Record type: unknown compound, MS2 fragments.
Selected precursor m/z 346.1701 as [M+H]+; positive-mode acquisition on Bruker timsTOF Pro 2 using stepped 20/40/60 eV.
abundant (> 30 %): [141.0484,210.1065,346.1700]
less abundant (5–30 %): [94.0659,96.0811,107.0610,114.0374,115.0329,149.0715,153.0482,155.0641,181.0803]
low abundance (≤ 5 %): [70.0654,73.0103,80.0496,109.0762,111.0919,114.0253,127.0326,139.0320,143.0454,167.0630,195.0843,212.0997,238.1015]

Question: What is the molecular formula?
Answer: C17H23N5OS
Question: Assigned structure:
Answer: Cc1csc(N2CCN(CC(=O)NCc3ccccn3)CC2C)n1
